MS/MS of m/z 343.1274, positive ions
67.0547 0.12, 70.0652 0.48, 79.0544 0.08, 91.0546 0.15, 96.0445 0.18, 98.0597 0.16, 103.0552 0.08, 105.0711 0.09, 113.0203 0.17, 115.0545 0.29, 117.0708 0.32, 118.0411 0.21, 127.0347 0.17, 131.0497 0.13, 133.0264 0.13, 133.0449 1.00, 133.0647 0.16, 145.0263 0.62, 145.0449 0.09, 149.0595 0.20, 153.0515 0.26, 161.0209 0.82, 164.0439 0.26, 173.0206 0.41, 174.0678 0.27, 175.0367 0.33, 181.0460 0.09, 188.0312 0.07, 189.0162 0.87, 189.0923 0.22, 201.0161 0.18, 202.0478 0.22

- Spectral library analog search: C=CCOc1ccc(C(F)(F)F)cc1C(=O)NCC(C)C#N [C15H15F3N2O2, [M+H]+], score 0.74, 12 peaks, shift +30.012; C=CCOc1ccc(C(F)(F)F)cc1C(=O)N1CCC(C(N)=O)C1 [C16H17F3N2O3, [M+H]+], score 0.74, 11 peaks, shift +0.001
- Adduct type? [M+H]+
- Formulas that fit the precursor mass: C12H27N2O3PS2 (+0.2 ppm), C16H17F3N2O3 (+2.9 ppm), C24H16F2 (-5.5 ppm); 76 CHNOPSFCl formulas within 10 ppm
- Chemical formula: C16H17F3N2O3
- Give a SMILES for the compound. C(=O)(NC1CCC(=O)NC1)c1cc(C(F)(F)F)ccc1OCC=C
- Name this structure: N-(6-oxopiperidin-3-yl)-2-(prop-2-en-1-yloxy)-5-(trifluoromethyl)benzamide
- Instrument: Bruker timsTOF Pro 2
- CE: 60 eV
- CCS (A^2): 182.6
